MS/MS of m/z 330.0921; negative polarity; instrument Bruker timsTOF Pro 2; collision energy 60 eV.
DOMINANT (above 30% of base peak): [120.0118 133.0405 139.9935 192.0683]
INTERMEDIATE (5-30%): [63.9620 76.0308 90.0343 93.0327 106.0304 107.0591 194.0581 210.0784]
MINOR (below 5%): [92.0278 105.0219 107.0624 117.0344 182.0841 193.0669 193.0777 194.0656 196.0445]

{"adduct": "[M-H]-", "precursor_ion": "C16H16N3O3S-", "formula": "C16H17N3O3S", "rdbe": "10", "name": "4-(cyclopropylsulfamoyl)-N-(3-methylpyridin-2-yl)benzamide", "smiles": "Cc1cccnc1NC(=O)c1ccc(S(=O)(=O)NC2CC2)cc1"}
